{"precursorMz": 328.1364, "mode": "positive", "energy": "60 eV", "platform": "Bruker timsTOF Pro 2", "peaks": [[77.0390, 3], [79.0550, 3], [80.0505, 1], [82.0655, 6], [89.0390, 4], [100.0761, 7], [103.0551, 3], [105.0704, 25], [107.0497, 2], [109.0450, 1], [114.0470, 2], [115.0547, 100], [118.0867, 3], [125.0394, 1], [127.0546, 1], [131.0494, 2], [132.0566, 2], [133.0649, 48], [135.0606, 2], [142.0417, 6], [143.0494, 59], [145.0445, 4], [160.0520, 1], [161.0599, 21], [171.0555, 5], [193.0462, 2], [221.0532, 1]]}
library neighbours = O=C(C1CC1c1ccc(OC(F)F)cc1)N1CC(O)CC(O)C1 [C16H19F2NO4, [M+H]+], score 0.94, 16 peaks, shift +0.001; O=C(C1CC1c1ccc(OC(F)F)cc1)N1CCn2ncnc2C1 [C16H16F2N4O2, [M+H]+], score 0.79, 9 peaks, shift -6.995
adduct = [M+H]+
neutral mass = 327.1282
candidate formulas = C19H21NO2S (-0.5 ppm), C16H19F2NO4 (+2.8 ppm), C13H23F2NO4S (-7.5 ppm); 46 CHNOPSFCl formulas within 10 ppm
formula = C16H19F2NO4
precursor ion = C16H20F2NO4+
fragments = 143.0494 C10H7O+; 133.0649 C9H9O+; 115.0547 C9H7+
smiles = O=C(C1CC1c1ccc(OC(F)F)cc1)N1CC(O)CC1CO
name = (3S,5S)-1-[(1RS,2RS)-2-[4-(difluoromethoxy)phenyl]cyclopropanecarbonyl]-5-(hydroxymethyl)pyrrolidin-3-ol
